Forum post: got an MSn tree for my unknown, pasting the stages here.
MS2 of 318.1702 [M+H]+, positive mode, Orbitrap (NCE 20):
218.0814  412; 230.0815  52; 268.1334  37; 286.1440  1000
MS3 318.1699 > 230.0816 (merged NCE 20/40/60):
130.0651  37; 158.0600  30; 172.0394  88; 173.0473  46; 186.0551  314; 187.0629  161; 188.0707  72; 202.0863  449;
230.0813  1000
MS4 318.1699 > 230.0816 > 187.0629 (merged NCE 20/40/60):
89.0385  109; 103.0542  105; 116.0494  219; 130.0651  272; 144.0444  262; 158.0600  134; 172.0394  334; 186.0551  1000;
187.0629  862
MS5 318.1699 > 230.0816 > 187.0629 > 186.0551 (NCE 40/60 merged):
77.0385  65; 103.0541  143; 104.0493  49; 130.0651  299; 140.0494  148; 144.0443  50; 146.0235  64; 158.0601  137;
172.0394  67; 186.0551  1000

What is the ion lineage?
C18H24NO4+ -(C5H12O)-> C13H12NO3+ -(C2H3O)-> C11H9NO2+ -(H)-> C11H8NO2+
formula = C18H23NO4
class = Furopyridines
np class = Alkaloids; Anthranilic acid alkaloids
smiles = C1CC(O)C(CC=C(C)C)(OC)c2nc3occc3c(OC)c21
name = Haplophyllidine
reported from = Haplophyllum acutifolium
